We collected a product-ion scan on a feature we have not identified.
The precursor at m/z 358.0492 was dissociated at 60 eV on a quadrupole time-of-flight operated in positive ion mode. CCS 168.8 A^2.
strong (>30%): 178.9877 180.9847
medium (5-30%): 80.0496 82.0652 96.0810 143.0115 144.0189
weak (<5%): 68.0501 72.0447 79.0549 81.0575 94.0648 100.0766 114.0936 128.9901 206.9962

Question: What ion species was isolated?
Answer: [M+H]+
Question: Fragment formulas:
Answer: 178.9877 C7H3ClF3+; 143.0115 C7H2F3+; 96.0810 C6H10N+; 82.0652 C5H8N+; 80.0496 C5H6N+
Question: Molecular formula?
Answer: C13H15ClF3NO3S
Question: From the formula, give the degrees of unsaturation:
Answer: 5
Question: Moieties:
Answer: alcohol, sulfonamide, benzene ring, pyrrolidine, trifluoromethyl, aryl chloride
Question: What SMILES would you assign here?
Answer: c1(S(=O)(=O)N2CC(C)C(CO)C2)ccc(C(F)(F)F)cc1Cl
